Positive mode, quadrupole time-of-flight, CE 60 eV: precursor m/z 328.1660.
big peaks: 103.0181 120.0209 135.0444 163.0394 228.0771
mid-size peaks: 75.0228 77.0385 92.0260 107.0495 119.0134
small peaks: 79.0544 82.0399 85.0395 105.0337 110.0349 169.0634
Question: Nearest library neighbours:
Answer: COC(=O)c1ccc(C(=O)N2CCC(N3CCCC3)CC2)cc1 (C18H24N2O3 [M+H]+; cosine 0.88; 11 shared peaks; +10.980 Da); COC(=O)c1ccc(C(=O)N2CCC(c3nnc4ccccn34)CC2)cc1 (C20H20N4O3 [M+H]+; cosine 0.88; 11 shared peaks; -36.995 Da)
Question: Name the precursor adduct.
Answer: [M+H]+
Question: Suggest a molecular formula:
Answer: C18H21N3O3
Question: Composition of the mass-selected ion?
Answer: C18H22N3O3+
Question: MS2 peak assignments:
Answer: 228.0771 C12H10N3O2+; 163.0394 C9H7O3+; 135.0444 C8H7O2+; 120.0209 C5H2N3O+; 103.0181 C7H3O+
Question: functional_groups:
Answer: ester, amide, methoxy, benzene ring, pyrazole
Question: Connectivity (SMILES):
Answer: COC(=O)c1ccc(C(=O)Nc2ccnn2C2CCCCC2)cc1
Question: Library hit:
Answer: methyl 4-[(1-cyclohexyl-1H-pyrazol-5-yl)carbamoyl]benzoate
